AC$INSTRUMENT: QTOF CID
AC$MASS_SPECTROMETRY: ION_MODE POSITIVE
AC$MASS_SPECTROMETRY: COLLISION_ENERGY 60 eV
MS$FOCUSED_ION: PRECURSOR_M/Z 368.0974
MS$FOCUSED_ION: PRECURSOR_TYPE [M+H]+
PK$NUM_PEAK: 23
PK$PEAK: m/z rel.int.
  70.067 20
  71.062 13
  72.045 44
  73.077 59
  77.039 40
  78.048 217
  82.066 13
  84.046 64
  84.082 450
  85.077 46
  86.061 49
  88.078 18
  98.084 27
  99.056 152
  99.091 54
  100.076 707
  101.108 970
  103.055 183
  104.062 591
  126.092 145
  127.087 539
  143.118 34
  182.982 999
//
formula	C16H22BrN3O2
precursor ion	C16H23BrN3O2+
smiles	CC(=O)N1CCCN(C(=O)NCc2cc(C)ccc2Br)CC1
